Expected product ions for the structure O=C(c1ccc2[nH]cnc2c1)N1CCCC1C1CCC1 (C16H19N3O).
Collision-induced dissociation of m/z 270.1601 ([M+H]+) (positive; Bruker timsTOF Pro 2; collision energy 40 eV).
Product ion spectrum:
strong (>30%): 117.0452 [C7H5N2+] 145.0402 [C8H5N2O+]
medium (5-30%): 119.0610 [C7H7N2+]
weak (<5%): 90.0343 [C6H4N+]
